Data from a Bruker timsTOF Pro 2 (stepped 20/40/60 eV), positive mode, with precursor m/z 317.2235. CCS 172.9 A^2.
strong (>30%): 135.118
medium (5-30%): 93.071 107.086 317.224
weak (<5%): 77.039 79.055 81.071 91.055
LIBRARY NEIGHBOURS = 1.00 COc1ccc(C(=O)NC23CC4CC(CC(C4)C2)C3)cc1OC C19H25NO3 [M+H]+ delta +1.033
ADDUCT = [M+H]+
FORMULA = C19H28N2O2
SMILES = C(C#N)CN(C(=O)C1CCCOC1)C12CC3CC(CC(C3)C1)C2
